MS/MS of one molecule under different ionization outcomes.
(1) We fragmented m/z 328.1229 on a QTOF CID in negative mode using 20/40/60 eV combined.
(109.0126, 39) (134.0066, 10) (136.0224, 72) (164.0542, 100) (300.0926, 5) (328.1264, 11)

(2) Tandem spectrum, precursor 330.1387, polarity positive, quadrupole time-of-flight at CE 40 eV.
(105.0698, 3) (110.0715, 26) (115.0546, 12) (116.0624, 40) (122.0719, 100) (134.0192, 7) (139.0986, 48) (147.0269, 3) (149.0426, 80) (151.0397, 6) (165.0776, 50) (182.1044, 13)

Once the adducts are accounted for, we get 329.1302 from 328.1229 as [M-H]-, 329.1314 from 330.1387 as [M+H]+.
1. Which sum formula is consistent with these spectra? C16H19N5OS
2. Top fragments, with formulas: from the [M-H]- precursor, 300.0926 C14H14N5OS-, 164.0542 C9H10NS-, 136.0224 C7H6NS-, 134.0066 C7H4NS-, 109.0126 C6H5S-
3. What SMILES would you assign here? O=C(NCc1nnc2n1CCC2)NC1CCSc2ccccc21
